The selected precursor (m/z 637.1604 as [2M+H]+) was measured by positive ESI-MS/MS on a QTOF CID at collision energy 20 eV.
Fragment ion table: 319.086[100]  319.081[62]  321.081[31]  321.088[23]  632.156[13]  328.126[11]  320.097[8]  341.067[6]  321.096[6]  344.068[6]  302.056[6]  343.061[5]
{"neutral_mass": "318.0771", "formula": "C16H15ClN2O3", "precursor_ion": "C32H31Cl2N4O6+"}
